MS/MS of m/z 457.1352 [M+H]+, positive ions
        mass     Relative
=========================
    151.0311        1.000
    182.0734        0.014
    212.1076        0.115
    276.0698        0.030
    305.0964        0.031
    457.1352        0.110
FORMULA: C24H25ClN2O3S
PRECURSOR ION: C24H26ClN2O3S+
FRAGMENTS: 151.0311 C9H8Cl+
RDBE: 13
CLASS: Benzene and substituted derivatives / Sulfanilides
SMILES: COc1ccc(S(=O)(=O)Nc2ccccc2CN(C)CC=Cc2ccc(Cl)cc2)cc1
NAME: kn-92
INSTRUMENT: Orbitrap ID-X
COLLISION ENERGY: 20% (normalized)
